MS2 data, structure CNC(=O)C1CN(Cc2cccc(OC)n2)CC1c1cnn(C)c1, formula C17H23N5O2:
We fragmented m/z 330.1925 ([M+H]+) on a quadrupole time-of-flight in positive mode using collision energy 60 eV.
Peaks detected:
high: m/z 77.039 [C6H5+],79.042 [C5H5N+],92.050 [C6H6N+],94.065 [C6H8N+],95.061 [C5H7N2+],107.037,122.061 [C7H8NO+],123.071
mid: m/z 79.054,80.049 [C5H6N+],93.057 [C6H7N+],148.087 [C8H10N3+]
